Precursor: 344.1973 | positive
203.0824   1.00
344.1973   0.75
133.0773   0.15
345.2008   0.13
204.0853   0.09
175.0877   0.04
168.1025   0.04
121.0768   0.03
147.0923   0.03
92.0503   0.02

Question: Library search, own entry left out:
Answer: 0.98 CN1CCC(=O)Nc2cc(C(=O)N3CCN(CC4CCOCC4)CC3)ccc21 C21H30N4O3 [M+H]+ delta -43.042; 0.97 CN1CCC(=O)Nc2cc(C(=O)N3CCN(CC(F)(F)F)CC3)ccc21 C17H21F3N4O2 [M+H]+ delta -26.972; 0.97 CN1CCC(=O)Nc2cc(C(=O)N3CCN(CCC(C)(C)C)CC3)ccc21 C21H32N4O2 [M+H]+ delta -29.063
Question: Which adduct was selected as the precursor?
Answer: [M+H]+
Question: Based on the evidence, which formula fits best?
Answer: C19H25N3O3
Question: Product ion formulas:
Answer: 203.0824 C11H11N2O2+; 175.0877 C10H11N2O+; 133.0773 C8H9N2+
Question: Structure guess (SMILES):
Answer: CN1CCC(=O)Nc2cc(C(=O)N3CCC4OCCCC4C3)ccc21
Question: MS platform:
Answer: Bruker timsTOF Pro 2
Question: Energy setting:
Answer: stepped 20/40/60 eV
Question: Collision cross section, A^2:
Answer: 188.8
